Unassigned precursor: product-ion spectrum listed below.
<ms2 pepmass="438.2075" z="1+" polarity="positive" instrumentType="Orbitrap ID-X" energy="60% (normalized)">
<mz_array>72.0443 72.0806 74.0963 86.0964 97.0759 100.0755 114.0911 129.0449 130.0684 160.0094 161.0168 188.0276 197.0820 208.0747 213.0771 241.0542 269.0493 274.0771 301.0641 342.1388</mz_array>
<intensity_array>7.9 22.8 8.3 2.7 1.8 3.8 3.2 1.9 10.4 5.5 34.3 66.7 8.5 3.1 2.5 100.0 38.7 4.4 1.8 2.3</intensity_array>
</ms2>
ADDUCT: [M+H]+
FORMULA: C22H27N7OS
SMILES: CCN(CC)C(=O)CSc1nc2ccccc2c2nc(CCn3nc(C)cc3C)nn12
